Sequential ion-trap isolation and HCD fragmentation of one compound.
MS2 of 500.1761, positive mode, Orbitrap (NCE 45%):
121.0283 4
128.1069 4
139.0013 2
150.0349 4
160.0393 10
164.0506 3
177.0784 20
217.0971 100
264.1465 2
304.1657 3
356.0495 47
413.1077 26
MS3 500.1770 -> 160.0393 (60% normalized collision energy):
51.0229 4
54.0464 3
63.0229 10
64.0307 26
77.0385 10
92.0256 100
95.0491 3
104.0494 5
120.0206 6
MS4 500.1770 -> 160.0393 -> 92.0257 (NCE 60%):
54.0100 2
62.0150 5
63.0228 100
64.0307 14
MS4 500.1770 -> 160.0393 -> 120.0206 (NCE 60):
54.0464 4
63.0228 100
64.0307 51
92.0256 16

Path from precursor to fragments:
C24H27FN5O4S+ -(C15H21FN4O2S)-> C9H6NO2+ -(C3H2NO)-> C6H4O+
C24H27FN5O4S+ -(C15H21FN4O2S)-> C9H6NO2+ -(C2H2N)-> C7H4O2+
{"adduct": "[M+H]+", "formula": "C24H26FN5O4S", "name": "N-(2-FLUOROPHENYL)-5-[(4-{[3-(MORPHOLIN-4-YL)PROPYL]CARBAMOYL}PHENOXY)METHYL]-1,3,4-THIADIAZOLE-2-CARBOXAMIDE", "smiles": "O=C(NCCCN1CCOCC1)c1ccc(OCc2nnc(C(=O)Nc3ccccc3F)s2)cc1"}
